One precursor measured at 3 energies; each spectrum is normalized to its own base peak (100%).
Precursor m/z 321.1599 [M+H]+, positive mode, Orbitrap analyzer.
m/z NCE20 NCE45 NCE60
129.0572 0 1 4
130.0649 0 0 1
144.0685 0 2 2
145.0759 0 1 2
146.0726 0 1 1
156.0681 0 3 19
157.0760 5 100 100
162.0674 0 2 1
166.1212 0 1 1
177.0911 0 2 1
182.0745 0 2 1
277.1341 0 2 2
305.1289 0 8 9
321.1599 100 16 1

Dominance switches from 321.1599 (C20H21N2O2+) to 157.0760 (C10H9N2+) across the collision energy range.
fragments	157.0760 C10H9N2+, 156.0681 C10H8N2+
formula	C20H20N2O2
smiles	COc1cc2c(cc1OC)CN(c1ccnc3ccccc13)CC2
name	4-(6,7-dimethoxy-1,2,3,4-tetrahydroisoquinolin-2-yl)quinoline
